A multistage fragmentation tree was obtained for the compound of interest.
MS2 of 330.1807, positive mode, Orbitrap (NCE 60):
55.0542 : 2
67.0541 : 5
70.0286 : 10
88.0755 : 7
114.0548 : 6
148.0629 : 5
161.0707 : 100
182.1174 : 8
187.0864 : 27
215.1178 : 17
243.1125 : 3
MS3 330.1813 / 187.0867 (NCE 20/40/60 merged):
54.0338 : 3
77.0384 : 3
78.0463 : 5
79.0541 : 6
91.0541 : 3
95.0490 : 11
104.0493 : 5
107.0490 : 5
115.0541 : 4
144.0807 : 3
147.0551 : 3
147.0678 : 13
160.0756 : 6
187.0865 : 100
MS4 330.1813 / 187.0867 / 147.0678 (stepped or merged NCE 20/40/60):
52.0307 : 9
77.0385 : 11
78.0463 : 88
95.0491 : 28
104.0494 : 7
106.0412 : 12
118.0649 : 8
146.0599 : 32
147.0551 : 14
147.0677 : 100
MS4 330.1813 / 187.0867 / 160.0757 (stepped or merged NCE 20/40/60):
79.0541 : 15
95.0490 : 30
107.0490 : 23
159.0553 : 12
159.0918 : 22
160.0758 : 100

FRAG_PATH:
C18H24N3O3+, minus C7H13NO2 gives C11H11N2O+, minus C2H2N gives C9H9NO+
C18H24N3O3+, minus C7H13NO2 gives C11H11N2O+, minus CHN gives C10H10NO+
Question: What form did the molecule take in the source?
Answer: [M+H]+
Question: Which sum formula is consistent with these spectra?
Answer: C18H23N3O3
Question: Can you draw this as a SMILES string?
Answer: C1CN(c2nc3cc(C)ccc3o2)CCC1C(=O)N1CCOCC1
